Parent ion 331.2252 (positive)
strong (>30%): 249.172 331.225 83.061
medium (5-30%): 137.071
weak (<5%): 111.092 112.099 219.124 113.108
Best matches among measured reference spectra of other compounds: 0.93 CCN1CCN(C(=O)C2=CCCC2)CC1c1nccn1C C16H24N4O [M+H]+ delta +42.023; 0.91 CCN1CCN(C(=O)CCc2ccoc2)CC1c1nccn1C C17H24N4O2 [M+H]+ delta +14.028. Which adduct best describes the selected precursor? [M+H]+. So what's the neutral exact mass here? 330.2168. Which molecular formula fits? C17H26N6O. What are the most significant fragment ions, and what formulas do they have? 249.172 C13H21N4O+; 137.071 C7H9N2O+; 83.061 C4H7N2+. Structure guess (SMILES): CCCn1cc(C(=O)N2CCN(CC)C(c3nccn3C)C2)cn1. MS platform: Bruker timsTOF Pro 2. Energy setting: 20 eV. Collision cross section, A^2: 181.6.
